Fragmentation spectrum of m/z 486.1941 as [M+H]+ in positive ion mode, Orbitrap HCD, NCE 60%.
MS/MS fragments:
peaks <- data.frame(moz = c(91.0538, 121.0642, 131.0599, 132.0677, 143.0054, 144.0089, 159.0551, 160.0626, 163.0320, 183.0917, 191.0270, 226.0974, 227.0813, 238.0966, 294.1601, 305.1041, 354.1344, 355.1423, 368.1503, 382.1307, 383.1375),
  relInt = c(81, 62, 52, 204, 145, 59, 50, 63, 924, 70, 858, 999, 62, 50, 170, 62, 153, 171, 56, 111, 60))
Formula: C27H27N5O2S
Smiles: CC(C)CCn1c(SCc2cc(=O)n3ccccc3n2)nc2c(-c3ccccc3)cn(C)c2c1=O
